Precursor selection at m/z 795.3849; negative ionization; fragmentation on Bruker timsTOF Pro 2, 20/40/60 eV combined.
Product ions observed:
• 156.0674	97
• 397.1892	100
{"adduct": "[2M-H]-", "precursor_ion": "C42H51N8O8-", "fragments": "156.0674 C7H10NO3-", "formula": "C21H26N4O4", "smiles": "CC(C)c1nn(-c2ccccc2)cc1CNC(=O)N1CC2COCC2(C(=O)O)C1"}
